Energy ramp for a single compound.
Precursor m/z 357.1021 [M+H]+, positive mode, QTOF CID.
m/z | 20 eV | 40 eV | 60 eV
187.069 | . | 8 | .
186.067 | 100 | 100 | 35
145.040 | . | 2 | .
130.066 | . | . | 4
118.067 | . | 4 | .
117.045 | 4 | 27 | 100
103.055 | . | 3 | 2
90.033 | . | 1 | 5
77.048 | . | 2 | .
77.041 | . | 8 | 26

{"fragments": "186.067 C10H8N3O+", "formula": "C17H16N4O3S", "smiles": "Cc1nn(-c2ccccc2)nc1C(=O)Nc1cccc(S(C)(=O)=O)c1"}
